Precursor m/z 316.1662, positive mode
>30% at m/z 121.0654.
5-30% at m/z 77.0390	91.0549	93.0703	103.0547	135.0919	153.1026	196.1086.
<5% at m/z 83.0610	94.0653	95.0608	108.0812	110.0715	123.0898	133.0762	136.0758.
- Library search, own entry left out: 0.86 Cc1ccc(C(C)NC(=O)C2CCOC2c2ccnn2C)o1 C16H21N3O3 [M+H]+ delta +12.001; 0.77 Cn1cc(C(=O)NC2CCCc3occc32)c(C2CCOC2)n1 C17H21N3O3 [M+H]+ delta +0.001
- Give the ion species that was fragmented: [M+H]+
- Give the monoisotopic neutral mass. 315.1583
- Candidate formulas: C17H21N3O3 (+2.0 ppm), C12H27F2N3S2 (-8.0 ppm), C15H20F3N3O (+9.8 ppm); 34 CHNOPSFCl formulas within 10 ppm
- Elemental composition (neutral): C17H21N3O3
- Note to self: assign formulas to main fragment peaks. 196.1086 C9H14N3O2+; 153.1026 C8H13N2O+; 135.0919 C8H11N2+; 121.0654 C8H9O+; 103.0547 C8H7+; 93.0703 C7H9+; 91.0549 C7H7+; 77.0390 C6H5+
- What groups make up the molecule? amide; furan; pyrazole
- What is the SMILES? c1coc2c1C(NC(=O)C1CCOC1c1cnn(C)c1)CCC2
- Instrument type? Bruker timsTOF Pro 2
- Collision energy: 40 eV
- Collision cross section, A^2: 182.8
